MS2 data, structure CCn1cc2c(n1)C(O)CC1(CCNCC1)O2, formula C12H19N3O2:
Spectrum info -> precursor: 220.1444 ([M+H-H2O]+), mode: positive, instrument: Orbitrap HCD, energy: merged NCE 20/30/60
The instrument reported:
42.0337[16] C2H4N+, 97.0393[16] C4H5N2O+, 125.0708[18] C6H9N2O+, 191.1180[100] C11H15N2O+, 220.1448[70] C12H18N3O+
